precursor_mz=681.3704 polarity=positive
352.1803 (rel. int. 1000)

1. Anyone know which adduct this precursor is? [2M+Na]+
2. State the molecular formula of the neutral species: C19H24FN3O
3. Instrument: Bruker timsTOF Pro 2
4. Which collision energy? 40 eV
5. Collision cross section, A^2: 248.0
